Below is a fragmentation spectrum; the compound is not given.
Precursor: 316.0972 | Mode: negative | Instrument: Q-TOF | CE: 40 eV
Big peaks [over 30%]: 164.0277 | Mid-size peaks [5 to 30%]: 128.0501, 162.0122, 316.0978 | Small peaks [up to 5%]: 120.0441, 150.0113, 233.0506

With [M-H]- as the ion type, we get M = 316.0972 + 1.0073 = 317.1045.
Taking C15H16ClN5O from the 54 candidates at 10 ppm (+0.4 ppm error, RDBE 10).
So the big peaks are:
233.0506 C12H10ClN2O-, loss of C3H5N3
164.0277 C9H7ClN-, loss of C6H8N4O
162.0122 C9H5ClN-, loss of C6H10N4O
150.0113 C8H5ClN-, loss of C7H10N4O
128.0501 C9H6N-, loss of C6H9ClN4O
Match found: C15H16ClN5O / CC(NC(=O)Cc1c[nH]c2cc(Cl)ccc12)c1nncn1C
